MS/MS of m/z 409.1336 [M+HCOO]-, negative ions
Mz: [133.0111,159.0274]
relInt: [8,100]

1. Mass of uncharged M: 364.1358
2. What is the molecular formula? C20H20N4OS
3. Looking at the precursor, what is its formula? C21H21N4O3S-
4. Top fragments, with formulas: 159.0274 C10H7S-
5. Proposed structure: O=C(NCC1CCCN1c1cccnn1)c1cscc1-c1ccccc1
6. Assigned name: 4-phenyl-N-{[1-(pyridazin-3-yl)pyrrolidin-2-yl]methyl}thiophene-3-carboxamide
7. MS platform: Bruker timsTOF Pro 2
8. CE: 40 eV
9. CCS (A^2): 200.7
